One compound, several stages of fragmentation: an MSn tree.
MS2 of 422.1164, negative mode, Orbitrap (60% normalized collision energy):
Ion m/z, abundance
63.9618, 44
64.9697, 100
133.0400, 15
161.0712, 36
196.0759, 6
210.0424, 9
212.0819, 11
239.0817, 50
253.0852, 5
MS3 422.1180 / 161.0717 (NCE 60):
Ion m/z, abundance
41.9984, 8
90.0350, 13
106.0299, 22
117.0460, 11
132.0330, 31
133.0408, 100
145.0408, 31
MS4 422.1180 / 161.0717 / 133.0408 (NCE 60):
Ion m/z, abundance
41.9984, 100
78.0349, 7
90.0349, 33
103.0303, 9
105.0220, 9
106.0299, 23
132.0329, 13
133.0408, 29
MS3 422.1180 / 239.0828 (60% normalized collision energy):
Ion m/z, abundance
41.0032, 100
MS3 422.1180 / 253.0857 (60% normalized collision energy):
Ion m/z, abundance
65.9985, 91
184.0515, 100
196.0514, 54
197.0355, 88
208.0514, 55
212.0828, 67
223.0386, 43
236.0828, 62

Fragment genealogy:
C22H20N3O4S-, minus C8H9NO2S gives C14H11N2O2-
PRECURSOR_TYPE:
[M-H]-
Molecular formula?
C22H21N3O4S
Propose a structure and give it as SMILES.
CCN1C(=O)c2cc(S(=O)(=O)NCc3cccc(C)c3)ccc2Oc2cccnc21
